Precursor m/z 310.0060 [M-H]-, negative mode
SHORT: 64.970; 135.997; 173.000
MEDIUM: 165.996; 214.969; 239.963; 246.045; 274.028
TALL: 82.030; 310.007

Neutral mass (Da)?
311.0131
Possible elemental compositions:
C12H10ClN3O3S (+0.4 ppm), C12H8Cl2FN5 (-2.6 ppm), C6H10F4N3O3PS (+5.2 ppm), C13H11ClNO4P (+6.0 ppm); 74 CHNOPSFCl formulas within 10 ppm
Formula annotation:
C12H10ClN3O3S
Interpreted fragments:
274.028 C12H8N3O3S-; 214.969 C7H4ClN2O2S-; 165.996 C7H4NO2S-; 82.030 C4H4NO-
Which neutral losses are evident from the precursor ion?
ClH (hydrogen chloride) to 274.028
Annotation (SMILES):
Cc1cnc(CNS(=O)(=O)c2ccc(C#N)cc2Cl)o1
Which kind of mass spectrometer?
Bruker timsTOF Pro 2
Collision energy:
stepped 20/40/60 eV
Collision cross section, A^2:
161.5
